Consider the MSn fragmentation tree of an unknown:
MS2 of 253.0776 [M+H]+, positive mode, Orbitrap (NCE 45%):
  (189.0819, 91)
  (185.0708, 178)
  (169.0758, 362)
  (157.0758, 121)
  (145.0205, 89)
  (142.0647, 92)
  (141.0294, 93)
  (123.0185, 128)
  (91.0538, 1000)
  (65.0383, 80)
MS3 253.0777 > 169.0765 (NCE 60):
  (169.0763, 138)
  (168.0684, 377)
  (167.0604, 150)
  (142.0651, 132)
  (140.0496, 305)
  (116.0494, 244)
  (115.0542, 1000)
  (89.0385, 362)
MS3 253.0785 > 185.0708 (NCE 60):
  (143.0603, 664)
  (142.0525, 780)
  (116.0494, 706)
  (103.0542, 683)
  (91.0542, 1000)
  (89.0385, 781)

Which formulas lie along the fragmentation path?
C12H11F2N2O2+ -(CH2F2O2)-> C11H9N2+
C12H11F2N2O2+ -(CH2F2O)-> C11H9N2O+
FORMULA	C12H10F2N2O2
SMILES	Cc1ccccc1-n1ncc(C(=O)O)c1C(F)F
